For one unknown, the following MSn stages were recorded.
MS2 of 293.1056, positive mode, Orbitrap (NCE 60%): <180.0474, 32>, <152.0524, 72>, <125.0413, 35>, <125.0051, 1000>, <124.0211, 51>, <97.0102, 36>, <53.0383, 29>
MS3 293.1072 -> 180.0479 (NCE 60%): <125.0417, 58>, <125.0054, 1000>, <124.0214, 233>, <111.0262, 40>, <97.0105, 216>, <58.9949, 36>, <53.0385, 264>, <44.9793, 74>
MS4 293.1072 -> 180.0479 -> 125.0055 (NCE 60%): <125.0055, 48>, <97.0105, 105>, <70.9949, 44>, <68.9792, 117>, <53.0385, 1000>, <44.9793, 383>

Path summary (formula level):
C13H17N4O2S+ -(C4H7N3O)-> C9H10NOS+ -(C3H5N)-> C6H5OS+
{"adduct": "[M+H]+", "formula": "C13H16N4O2S", "smiles": "Cc1csc(C(=O)NC(C)(Cn2cccn2)C(N)=O)c1"}
